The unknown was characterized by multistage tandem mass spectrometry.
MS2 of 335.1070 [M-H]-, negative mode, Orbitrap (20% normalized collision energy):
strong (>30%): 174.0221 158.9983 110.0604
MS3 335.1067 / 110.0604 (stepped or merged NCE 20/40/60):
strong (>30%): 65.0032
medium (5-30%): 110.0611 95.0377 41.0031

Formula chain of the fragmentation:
C16H19N2O4S-, minus C10H11NO3S gives C6H8NO-
1. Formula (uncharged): C16H20N2O4S
2. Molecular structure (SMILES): CN(C)S(=O)(=O)c1ccc(C(=O)NCCCc2ccccc2)o1
